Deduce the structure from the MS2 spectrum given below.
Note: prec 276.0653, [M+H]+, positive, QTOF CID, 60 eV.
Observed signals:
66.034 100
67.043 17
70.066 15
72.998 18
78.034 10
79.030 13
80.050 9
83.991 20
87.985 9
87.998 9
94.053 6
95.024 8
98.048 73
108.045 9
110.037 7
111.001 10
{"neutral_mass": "275.0576", "precursor_ion": "C9H14N3O5S+", "fragments": "98.048 C4H6N2O+, 83.991 C3H2NS+, 79.030 C4H3N2+, 78.034 C5H4N+, 72.998 C2H3NS+, 70.066 C4H8N+, 67.043 C4H5N+, 66.034 C4H4N+", "formula": "C9H13N3O5S", "smiles": "C=CCN(CC(=O)O)S(=O)(=O)c1c(N)noc1C", "name": "2-[N-(prop-2-en-1-yl)-3-amino-5-methyl-1,2-oxazole-4-sulfonamido]acetic acid"}
